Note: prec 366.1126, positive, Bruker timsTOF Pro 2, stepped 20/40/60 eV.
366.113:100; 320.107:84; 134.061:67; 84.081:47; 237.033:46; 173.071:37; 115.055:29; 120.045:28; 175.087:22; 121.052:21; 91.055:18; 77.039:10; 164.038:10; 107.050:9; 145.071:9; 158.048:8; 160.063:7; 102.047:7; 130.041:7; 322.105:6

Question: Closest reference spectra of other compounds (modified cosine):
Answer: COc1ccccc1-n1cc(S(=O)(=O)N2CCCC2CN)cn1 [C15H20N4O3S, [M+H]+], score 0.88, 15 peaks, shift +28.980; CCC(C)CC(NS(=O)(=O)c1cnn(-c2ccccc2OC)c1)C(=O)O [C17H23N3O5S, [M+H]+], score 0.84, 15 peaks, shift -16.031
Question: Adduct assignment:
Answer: [M+H]+
Question: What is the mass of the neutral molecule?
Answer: 365.1045
Question: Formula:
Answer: C16H19N3O5S
Question: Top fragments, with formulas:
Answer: 320.107 C15H18N3O3S+, 237.033 C10H9N2O3S+, 84.081 C5H10N+
Question: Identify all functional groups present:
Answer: carboxylic acid; methoxy; sulfonamide; benzene ring; piperidine; pyrazole
Question: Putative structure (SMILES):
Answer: COc1ccccc1-n1cc(S(=O)(=O)N2CCCCC2C(=O)O)cn1
